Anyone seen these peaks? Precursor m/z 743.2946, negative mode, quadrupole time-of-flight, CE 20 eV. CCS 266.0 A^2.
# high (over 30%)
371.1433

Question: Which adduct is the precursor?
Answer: [2M-H]-
Question: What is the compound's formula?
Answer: C20H24N2O3S
Question: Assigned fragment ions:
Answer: 371.1433 C20H23N2O3S-
